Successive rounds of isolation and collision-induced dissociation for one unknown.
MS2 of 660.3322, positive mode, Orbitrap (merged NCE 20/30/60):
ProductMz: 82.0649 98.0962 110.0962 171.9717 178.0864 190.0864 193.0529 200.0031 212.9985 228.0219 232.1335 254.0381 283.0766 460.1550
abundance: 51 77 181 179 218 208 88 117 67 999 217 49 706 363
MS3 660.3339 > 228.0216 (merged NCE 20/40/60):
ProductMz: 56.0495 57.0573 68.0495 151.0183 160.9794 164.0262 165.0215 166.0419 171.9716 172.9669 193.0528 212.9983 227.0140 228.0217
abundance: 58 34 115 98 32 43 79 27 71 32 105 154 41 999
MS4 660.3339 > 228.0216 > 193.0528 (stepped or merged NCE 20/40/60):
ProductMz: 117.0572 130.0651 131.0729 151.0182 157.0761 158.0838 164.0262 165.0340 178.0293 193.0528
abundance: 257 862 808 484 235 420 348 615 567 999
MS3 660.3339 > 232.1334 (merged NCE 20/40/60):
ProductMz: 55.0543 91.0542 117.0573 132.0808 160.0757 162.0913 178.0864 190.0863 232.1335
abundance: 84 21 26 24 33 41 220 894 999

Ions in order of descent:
C36H52Cl2N3O4+ -(C22H34Cl2N2O2)-> C14H18NO2+
Adduct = [M+H]+
Formula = C36H51Cl2N3O4
Class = Diazinanes / Piperazines
Smiles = CCCCCCCCCCCC(=O)OCN1C(=O)CCc2ccc(OCCCCN3CCN(c4cccc(Cl)c4Cl)CC3)cc21
Name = Aripiprazole lauroxil
